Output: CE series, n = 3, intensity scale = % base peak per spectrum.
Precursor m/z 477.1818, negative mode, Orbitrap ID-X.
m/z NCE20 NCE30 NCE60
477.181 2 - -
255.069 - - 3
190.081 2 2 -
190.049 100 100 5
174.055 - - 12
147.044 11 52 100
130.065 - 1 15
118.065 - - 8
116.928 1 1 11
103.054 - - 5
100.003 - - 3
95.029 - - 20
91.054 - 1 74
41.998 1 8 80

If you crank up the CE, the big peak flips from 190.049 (C10H8NO3-) to 147.044 (C9H7O2-).
adduct: [M-H]-
fragments: 190.049 C10H8NO3-; 174.055 C10H8NO2-; 147.044 C9H7O2-; 130.065 C9H8N-; 95.029 C6H4F-; 91.054 C7H7-; 41.998 CNO-
formula: C27H27FN2O5
smiles: COc1cc2c(cc1OC)C(c1ccc(F)cc1)N(C(=O)NC(Cc1ccccc1)C(=O)O)CC2
